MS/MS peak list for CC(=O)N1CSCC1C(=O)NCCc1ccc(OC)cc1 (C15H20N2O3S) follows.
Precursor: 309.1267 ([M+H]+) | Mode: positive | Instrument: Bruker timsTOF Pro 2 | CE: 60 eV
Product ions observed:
77.040 53 C6H5+
79.055 56 C6H7+
88.023 999 C3H6NS+
91.055 29 C7H7+
103.055 88 C8H7+
105.071 214 C8H9+
120.058 51 C8H8O+
135.081 272 C9H11O+
Collision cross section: 165.2
